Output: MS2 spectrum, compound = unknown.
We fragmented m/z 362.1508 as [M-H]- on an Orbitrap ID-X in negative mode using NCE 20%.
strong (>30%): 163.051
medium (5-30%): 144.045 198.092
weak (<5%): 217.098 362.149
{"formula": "C21H21N3O3", "np_class": "Alkaloids > Anthranilic acid alkaloids > Benzodiazepine alkaloids", "groups": "lactam, ketone, aniline nitrogen, benzene ring, piperazine", "name": "Austamide", "smiles": "CC1(C)C=CN2C(=O)C3=CCCN3C(=O)C2CC12Nc1ccccc1C2=O"}
